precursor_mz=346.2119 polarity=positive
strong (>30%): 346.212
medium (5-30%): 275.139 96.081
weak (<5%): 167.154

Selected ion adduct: [M+H]+. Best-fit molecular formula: C19H27N3O3. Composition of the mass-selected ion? C19H28N3O3+. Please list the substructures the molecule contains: ester; amide; methoxy; tertiary amine; benzene ring; piperidine; pyrrolidine. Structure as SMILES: COC(=O)c1ccccc1NC(=O)CN1CCC(N2CCCC2)CC1. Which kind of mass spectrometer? Orbitrap ID-X. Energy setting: 20% (normalized).
